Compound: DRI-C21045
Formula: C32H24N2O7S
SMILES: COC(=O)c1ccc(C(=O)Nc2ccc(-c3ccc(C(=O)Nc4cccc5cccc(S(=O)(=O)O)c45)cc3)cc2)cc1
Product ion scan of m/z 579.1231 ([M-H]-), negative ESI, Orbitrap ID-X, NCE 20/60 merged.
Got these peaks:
peak_mz = [579.121, 499.165, 416.083, 336.126, 335.118, 330.112, 272.107, 222.022, 221.015, 184.040, 168.081, 168.045, 167.073, 157.053, 142.066, 121.029, 94.981, 80.965, 79.957, 64.970]
height = [999, 50, 88, 63, 31, 55, 92, 116, 218, 480, 44, 182, 94, 31, 95, 113, 41, 537, 720, 37]
label = ["C32H23N2O7S-", "C32H23N2O4-", "", "", "C23H15N2O-", "C21H16NO3-", "C19H14NO-", "C10H8NO3S-", "C10H7NO3S-", "", "C12H10N-", "C11H6NO-", "", "", "C10H8N-", "C7H5O2-", "", "HO3S-", "O3S-", "HO2S-"]
